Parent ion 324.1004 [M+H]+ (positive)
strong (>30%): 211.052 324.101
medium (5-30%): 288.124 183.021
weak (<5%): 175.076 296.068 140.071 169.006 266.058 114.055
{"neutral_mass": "323.0924", "formula": "C16H18ClNO4", "fragments": "296.068 C14H15ClNO4+; 288.124 C16H18NO4+; 211.052 C11H12ClO2+; 183.021 C9H8ClO2+; 175.076 C11H11O2+; 169.006 C8H6ClO2+; 140.071 C7H10NO2+", "neutral_losses": "C2H4 (ethylene) to 296.068; ClH (hydrogen chloride) to 288.124", "rdbe": "8", "smiles": "O=C1C(C)CC(=O)N1CCc1cc(Cl)c2c(c1)OCCCO2", "name": "1-[2-(9-chloro-3,4-dihydro-2H-1,5-benzodioxepin-7-yl)ethyl]-3-methylpyrrolidine-2,5-dione", "instrument": "Bruker timsTOF Pro 2", "collision_energy": "20 eV", "ccs": "168.8"}
